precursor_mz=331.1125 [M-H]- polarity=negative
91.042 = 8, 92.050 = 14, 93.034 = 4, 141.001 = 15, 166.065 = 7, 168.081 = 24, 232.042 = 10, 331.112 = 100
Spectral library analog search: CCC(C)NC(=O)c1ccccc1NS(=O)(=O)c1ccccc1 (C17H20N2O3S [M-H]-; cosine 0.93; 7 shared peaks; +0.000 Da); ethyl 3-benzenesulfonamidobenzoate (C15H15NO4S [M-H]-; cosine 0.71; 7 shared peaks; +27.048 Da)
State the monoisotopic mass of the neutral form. 332.1195
Possible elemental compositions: C7H16ClF3N10 (-0.7 ppm), C17H20N2O3S (+0.9 ppm), C25H16O (-1.0 ppm), C10H26ClN4O2PS (-1.5 ppm); 38 CHNOPSFCl formulas within 5 ppm
So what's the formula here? C17H20N2O3S
Can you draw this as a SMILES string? CCOC(=O)c1c(-c2ccc(OC)cc2)csc1N=CN(C)C
Instrument: Orbitrap ID-X
CE: merged NCE 20/60
